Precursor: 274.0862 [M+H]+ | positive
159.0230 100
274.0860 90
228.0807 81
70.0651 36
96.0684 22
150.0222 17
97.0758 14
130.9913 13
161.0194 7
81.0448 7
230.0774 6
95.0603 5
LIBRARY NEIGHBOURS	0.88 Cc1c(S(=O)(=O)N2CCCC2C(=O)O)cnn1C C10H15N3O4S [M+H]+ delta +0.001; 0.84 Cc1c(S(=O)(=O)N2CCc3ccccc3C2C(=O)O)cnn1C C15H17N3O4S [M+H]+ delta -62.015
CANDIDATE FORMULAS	C10H15N3O4S (+2.2 ppm), C13H14F3NS (-3.6 ppm), C15H12FNO3 (-4.4 ppm), C10H16ClN5S (-9.4 ppm); 36 CHNOPSFCl formulas within 10 ppm
FORMULA	C10H15N3O4S
PRECURSOR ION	C10H16N3O4S+
FRAGMENTS	228.0807 C9H14N3O2S+, 159.0230 C5H7N2O2S+, 70.0651 C4H8N+
SMILES	N1(S(=O)(=O)c2cnn(CC)c2)CCCC1C(=O)O
INSTRUMENT	Bruker timsTOF Pro 2
COLLISION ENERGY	stepped 20/40/60 eV
CCS	159.0
